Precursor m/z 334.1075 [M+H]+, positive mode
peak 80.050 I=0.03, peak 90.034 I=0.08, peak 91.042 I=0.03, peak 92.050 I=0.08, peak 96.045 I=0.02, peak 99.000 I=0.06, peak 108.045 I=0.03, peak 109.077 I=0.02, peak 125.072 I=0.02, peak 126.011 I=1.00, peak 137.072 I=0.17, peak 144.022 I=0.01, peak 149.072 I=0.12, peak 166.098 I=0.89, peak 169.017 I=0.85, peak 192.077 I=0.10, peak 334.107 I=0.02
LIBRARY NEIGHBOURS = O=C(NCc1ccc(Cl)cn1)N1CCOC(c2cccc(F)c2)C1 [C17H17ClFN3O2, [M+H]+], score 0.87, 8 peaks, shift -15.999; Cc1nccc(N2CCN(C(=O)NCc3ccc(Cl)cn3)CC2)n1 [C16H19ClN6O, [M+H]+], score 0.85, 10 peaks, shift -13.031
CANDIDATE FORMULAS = C15H16ClN5O2 (+2.9 ppm), C9H18ClF2N5O4 (-3.9 ppm), C12H20Cl2F3N3 (+4.8 ppm), C20H16ClN3 (-9.2 ppm), C17H19NO4S (-9.8 ppm); 74 CHNOPSFCl formulas within 10 ppm
FORMULA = C15H16ClN5O2
SMILES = Cn1cnc2c(c1=O)CCN(C(=O)NCc1ccc(Cl)cn1)C2
INSTRUMENT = Bruker timsTOF Pro 2
COLLISION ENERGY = stepped 20/40/60 eV
CCS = 181.4
